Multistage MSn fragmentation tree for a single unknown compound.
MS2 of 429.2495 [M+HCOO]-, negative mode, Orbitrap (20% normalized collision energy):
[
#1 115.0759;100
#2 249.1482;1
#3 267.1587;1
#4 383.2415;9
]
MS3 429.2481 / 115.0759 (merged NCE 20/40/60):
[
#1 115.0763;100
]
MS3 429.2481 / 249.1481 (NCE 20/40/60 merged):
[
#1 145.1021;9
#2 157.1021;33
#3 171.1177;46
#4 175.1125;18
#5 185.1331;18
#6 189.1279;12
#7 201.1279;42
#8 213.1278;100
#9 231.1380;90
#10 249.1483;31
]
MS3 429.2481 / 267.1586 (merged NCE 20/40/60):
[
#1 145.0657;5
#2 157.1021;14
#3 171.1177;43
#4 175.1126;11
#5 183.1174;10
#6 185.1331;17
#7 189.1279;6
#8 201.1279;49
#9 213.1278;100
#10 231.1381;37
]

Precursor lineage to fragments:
C22H37O8-, minus C16H26O6 gives C6H11O2-
C22H37O8-, minus C7H16O5 gives C15H21O3-
C22H37O8-, minus C7H14O4 gives C15H23O4-
Formula	C21H36O6
Smiles	CCCCCC(=O)OC1C=C(CO)C(O)(CO)C2(C)C(O)CCC(C)(C)C12
Name	Nanangenine G
